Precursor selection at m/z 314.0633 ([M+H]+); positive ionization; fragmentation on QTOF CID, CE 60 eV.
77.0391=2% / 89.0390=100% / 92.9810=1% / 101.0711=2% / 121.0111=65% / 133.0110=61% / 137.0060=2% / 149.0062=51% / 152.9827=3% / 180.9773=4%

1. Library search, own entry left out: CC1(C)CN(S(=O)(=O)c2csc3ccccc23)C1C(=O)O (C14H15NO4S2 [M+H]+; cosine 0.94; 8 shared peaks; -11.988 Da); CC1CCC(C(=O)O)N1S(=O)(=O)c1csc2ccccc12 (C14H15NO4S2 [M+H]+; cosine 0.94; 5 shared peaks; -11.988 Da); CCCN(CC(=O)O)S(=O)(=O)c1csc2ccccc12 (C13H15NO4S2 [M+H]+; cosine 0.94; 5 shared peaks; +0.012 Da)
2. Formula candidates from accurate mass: C12H13ClFN5S (-1.3 ppm), C12H15N3O3S2 (+1.7 ppm), C7H10F3N7O2S (-2.7 ppm), C17H12FNO2S (-4.0 ppm), C15H6F3N5 (-4.8 ppm); 65 CHNOPSFCl formulas within 10 ppm
3. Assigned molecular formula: C12H15N3O3S2
4. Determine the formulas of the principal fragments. 180.9773 C8H5OS2+; 133.0110 C8H5S+
5. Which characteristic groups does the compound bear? sulfonamide, urea, benzene ring, thiophene
6. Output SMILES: CNC(=O)NCCNS(=O)(=O)c1csc2ccccc12
